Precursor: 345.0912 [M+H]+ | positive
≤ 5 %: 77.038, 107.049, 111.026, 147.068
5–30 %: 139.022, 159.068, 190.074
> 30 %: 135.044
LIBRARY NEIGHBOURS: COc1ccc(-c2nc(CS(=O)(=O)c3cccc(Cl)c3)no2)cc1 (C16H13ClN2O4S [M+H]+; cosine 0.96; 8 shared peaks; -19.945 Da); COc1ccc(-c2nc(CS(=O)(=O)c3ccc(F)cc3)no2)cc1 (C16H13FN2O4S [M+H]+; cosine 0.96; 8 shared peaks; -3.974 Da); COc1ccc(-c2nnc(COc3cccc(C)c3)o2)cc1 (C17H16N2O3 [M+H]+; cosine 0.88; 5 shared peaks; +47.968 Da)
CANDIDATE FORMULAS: C16H14FN4O2P (+0.2 ppm), C13H23F2O2PS2 (-1.7 ppm), C17H16N2O4S (+2.5 ppm); 103 CHNOPSFCl formulas within 10 ppm
FORMULA: C17H16N2O4S
DIAGNOSTIC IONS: 77.038 = phenyl
SMILES: COc1ccc(-c2nc(CS(=O)(=O)c3cccc(C)c3)no2)cc1
INSTRUMENT: Bruker timsTOF Pro 2
COLLISION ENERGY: 40 eV
CCS: 181.1
